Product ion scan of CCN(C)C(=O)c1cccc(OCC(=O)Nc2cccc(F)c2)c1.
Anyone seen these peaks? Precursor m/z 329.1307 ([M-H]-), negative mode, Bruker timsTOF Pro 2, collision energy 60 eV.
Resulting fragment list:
Abundant (> 30 %)	92.026 [C6H4O-]	93.034 [C6H5O-]	150.056 [C8H8NO2-]	162.056 [C9H8NO2-]	178.087 [C10H12NO2-]
Less abundant (5–30 %)	106.042 [C7H6O-]	111.025	121.030 [C7H5O2-]	148.041	150.092 [C9H12NO-]	176.071 [C10H10NO2-]	184.058
Collision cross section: 186.7
